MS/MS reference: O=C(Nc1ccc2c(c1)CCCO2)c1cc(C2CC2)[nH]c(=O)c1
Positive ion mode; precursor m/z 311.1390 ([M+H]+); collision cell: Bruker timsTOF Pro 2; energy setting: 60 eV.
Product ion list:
strong (>30%): 135.068 [C8H9NO+] 106.066 [C7H8N+] 134.061 [C8H8NO+] 117.058 [C8H7N+] 77.039 [C6H5+]
medium (5-30%): 79.055 [C6H7+] 116.050 [C8H6N+] 91.055 [C7H7+]
